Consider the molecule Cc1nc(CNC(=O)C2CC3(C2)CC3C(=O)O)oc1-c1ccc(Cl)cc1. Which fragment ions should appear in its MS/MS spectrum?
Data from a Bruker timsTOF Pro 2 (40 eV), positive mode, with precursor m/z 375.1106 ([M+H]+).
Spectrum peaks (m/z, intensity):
TALL [>30%]: m/z 137.0158
MEDIUM [5-30%]: m/z 77.0386 79.0542 107.0493 206.0372
SHORT [<5%]: m/z 81.0697 97.0648 102.0465 125.0599 135.0442
